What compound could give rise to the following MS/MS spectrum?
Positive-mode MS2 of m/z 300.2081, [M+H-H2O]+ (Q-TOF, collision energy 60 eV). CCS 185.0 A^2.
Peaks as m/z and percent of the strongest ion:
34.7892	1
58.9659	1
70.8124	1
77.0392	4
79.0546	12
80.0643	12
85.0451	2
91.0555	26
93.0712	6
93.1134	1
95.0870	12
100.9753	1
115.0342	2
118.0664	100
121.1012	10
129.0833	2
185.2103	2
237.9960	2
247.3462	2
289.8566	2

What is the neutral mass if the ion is [M+H-H2O]+? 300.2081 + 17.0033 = 317.2114 Da.
With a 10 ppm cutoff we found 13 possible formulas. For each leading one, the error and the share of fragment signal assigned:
C15H28FN3O3 -0.3 ppm, 86%
C16H32NO3P -1.9 ppm, 42%
C18H27N3O2 +3.3 ppm, 85%
C8H25F2N9O2 +4.6 ppm, 73%
C11H24FN9O +8.2 ppm, 86%
Tied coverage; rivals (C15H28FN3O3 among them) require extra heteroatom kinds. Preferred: C18H27N3O2, +3.3 ppm, RDBE 7.
MS2 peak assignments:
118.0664 C8H8N+, loss of C10H18N2O
95.0870 C7H11+, loss of C11H15N3O
93.0712 C7H9+, loss of C11H17N3O
91.0555 C7H7+, loss of C11H19N3O
79.0546 C6H7+, loss of C12H19N3O
77.0392 C6H5+, loss of C12H21N3O; phenyl
Rough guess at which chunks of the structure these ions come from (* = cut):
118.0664 *CNc1cc(C)ccc1*
95.0870 *C1CCCCC1C
93.0712 *c1ccc(C)cc1*
91.0555 *c1ccc(C)cc1*
It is 2-[(2-acetamido-5-methylphenyl)amino]-N-(2-methylcyclohexyl)acetamide, C18H27N3O2; SMILES string CC(=O)Nc1ccc(C)cc1NCC(=O)NC1CCCCC1C.
